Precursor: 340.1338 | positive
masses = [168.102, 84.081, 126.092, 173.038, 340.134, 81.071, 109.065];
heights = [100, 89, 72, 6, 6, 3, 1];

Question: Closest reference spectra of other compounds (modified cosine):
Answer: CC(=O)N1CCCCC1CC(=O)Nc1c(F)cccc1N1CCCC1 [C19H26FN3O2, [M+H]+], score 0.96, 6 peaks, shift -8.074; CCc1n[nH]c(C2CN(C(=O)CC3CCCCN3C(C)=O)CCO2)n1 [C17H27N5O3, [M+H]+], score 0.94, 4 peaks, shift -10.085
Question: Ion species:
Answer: [M+H]+
Question: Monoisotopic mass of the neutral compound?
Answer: 339.1253
Question: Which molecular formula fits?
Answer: C15H21N3O4S
Question: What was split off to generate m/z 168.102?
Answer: C6H8N2O2S
Question: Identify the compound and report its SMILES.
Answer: COC(=O)c1sc(NC(=O)CC2CCCCN2C(C)=O)nc1C
Question: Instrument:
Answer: Bruker timsTOF Pro 2
Question: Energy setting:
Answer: 20/40/60 eV combined
Question: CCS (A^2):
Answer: 179.9
